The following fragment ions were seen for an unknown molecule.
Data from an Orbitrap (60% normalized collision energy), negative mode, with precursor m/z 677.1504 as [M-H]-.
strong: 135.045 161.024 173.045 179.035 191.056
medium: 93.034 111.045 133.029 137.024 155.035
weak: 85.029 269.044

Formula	C34H30O15
Smiles	O=C(C=Cc1ccc(O)c(O)c1)OC1CC(O)(C(=O)O)CC(OC(=O)C=Cc2ccc(O)c(O)c2)C1OC(=O)C=Cc1ccc(O)c(O)c1
Name	3,4,5-tricaffeoylquinic acid
Reported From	Ipomoea batatas, Artemisia annua
